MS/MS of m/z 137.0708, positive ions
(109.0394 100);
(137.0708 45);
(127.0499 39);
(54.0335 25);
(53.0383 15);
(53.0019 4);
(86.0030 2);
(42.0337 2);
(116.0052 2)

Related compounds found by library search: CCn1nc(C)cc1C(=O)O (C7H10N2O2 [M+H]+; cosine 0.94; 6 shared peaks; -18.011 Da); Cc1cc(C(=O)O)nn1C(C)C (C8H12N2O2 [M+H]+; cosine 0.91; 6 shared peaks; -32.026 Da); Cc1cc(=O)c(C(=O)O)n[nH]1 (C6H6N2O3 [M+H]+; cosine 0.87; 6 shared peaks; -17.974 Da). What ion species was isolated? [M+H-H2O]+. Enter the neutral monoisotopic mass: 154.0742. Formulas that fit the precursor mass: C7H10N2O2 (-0.9 ppm). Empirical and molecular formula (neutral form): C7H10N2O2. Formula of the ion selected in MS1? C7H9N2O+. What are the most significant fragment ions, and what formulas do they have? 109.0394 C5H5N2O+. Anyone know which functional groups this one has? carboxylic acid; pyrazole. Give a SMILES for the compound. CCn1nc(C(=O)O)cc1C. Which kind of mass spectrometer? Orbitrap ID-X. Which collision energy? NCE 20/30/60 merged.
